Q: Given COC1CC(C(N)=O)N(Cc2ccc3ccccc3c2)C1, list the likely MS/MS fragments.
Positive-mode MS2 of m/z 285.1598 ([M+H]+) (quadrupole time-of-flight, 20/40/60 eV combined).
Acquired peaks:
141.071   100%
115.055   21%
240.139   11%
285.160   7%
Collision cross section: 167.6
